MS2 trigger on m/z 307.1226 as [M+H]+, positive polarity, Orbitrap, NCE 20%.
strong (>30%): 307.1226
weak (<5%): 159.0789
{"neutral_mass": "306.1150", "candidate_formulas": "C8H17F3N4O5 (+0.7 ppm), C14H18N4O2S (+0.9 ppm), C9H21F3N4S2 (-2.1 ppm); 20 CHNOPSFCl formulas within 5 ppm", "formula": "C14H18N4O2S", "precursor_ion": "C14H19N4O2S+", "rdbe": "8", "smiles": "CS(=O)(=O)N1CCC(CNc2ncnc3ccccc23)C1"}
